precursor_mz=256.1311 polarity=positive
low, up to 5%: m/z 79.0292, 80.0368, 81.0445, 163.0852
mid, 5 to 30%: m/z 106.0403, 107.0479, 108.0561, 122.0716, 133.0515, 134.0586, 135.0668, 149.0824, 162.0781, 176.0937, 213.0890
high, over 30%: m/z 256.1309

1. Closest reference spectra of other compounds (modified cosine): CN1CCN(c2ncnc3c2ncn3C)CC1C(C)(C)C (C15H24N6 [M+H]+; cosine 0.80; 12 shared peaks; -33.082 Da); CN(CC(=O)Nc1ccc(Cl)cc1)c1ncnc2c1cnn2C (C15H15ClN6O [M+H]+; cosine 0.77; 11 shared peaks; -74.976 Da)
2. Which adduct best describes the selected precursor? [M+H]+
3. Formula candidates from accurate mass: C9H22FN3S2 (-0.4 ppm), C14H16F3N (+1.3 ppm), C12H13N7 (+2.3 ppm), C8H18FN3O5 (+3.0 ppm), C11H18ClN5 (-4.9 ppm); 17 CHNOPSFCl formulas within 10 ppm
4. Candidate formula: C12H13N7
5. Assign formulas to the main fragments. 176.0937 C8H10N5+, 135.0668 C6H7N4+, 134.0586 C6H6N4+, 133.0515 C6H5N4+, 122.0716 C6H8N3+, 108.0561 C5H6N3+, 107.0479 C5H5N3+, 106.0403 C5H4N3+
6. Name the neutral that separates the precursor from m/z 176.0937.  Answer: C4H4N2
7. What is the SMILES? CN(Cc1ncccn1)c1ncnc2c1ncn2C
8. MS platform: Bruker timsTOF Pro 2
9. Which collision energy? 20/40/60 eV combined
10. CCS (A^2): 151.0
